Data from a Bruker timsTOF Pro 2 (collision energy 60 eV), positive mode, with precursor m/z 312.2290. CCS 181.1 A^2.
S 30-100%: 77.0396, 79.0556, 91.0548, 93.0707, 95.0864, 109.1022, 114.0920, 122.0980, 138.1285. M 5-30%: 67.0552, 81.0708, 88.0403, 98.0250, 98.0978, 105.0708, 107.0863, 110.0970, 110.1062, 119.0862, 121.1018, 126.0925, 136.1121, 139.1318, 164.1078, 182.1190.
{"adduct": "[M+H]+", "formula": "C16H29N3O3", "smiles": "CCCNC(=O)CCNC(=O)N1CCC2(O)CCCCC2C1"}
